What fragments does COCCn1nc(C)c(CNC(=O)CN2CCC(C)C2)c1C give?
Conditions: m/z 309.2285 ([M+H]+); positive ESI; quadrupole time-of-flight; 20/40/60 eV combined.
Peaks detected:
Strong (over 30%)	167.119 [C9H15N2O+]
Medium (5 to 30%)	109.076 [C6H9N2+], 135.092 [C8H11N2+], 309.229 [C16H29N4O2+]
Weak (up to 5%)	98.097 [C6H12N+], 123.092 [C7H11N2+], 155.118 [C8H15N2O+]
CCS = 180.4
